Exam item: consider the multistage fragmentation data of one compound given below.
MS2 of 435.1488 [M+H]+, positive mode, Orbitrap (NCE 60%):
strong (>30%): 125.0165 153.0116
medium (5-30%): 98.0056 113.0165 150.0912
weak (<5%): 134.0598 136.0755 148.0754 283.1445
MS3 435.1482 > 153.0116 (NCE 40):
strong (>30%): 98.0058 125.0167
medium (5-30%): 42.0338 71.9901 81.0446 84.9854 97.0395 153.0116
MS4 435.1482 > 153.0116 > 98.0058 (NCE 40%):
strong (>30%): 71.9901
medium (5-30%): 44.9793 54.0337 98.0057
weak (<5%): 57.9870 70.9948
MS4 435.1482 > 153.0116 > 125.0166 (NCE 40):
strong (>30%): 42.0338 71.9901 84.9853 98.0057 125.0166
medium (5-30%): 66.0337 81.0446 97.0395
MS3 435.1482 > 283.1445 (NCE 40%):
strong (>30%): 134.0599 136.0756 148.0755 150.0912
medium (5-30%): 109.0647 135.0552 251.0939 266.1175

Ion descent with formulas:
C23H23N4O3S+ -(C17H18N2O2)-> C6H5N2OS+ -(C2HNO)-> C4H4NS+
C23H23N4O3S+ -(C17H18N2O2)-> C6H5N2OS+ -(CO)-> C5H5N2S+
C23H23N4O3S+ -(C6H4N2OS)-> C17H19N2O2+
Proposed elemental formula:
C23H22N4O3S
Write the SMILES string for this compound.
C(=O)(CSc1ncccn1)N1N=C(c2ccc(OC)cc2)CC1c1ccc(OC)cc1
